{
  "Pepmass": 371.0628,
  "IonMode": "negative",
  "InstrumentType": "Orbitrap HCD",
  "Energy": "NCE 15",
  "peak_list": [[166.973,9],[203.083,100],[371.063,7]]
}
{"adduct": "[M-H]-", "formula": "C19H17ClN2O2S", "fragments": "203.083 C11H11N2O2-; 166.973 C8H4ClS-", "smiles": "CC(C)NC(=O)c1cccc(NC(=O)c2sc3ccccc3c2Cl)c1", "name": "3-chloro-N-{3-[(isopropylamino)carbonyl]phenyl}-1-benzothiophene-2-carboxamide"}
